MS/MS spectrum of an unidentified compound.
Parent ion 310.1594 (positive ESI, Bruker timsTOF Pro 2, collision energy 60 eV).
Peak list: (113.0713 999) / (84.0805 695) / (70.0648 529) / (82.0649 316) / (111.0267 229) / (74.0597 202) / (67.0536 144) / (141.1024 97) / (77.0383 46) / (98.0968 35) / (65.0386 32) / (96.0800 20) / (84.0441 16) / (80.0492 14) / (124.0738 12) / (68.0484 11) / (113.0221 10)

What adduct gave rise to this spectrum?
[M+H]+
exact_mass_neutral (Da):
309.1511
Precursor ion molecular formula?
C15H24N3O2S+
What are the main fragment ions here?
113.0713 C5H9N2O+; 84.0805 C5H10N+; 70.0648 C4H8N+
Deduce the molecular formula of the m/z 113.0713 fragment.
C5H9N2O+
What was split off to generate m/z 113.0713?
C10H15NOS
Marker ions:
84.0805 = tetrahydropyridinium (piperidine type)
What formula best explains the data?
C15H23N3O2S
Compute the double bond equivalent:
6
Substructure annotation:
amide, urea, piperidine, thiophene
Translate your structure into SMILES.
CC(=O)N(C)C1CCN(C(=O)NCCc2ccsc2)CC1
